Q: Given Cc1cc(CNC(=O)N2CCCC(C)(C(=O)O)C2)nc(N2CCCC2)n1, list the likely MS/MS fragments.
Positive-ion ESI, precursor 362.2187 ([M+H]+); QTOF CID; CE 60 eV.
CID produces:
70.0668 (0.12) "C4H8N+"
80.0508 (0.09) "C5H6N+"
82.0663 (0.09) "C5H8N+"
95.0614 (0.06) "C5H7N2+"
98.0974 (0.44) "C6H12N+"
107.0615 (0.13) "C6H7N2+"
142.0872 (0.06) "C7H12NO2+"
147.0796 (0.06)
148.0878 (0.16) "C8H10N3+"
159.0923 (0.05) "C10H11N2+"
161.0955 (0.10)
174.1035 (0.06) "C10H12N3+"
176.1191 (1.00) "C10H14N3+"
177.0780 (0.35) "C8H9N4O+"
217.1090 (0.13) "C11H13N4O+"
219.1249 (0.61) "C11H15N4O+"
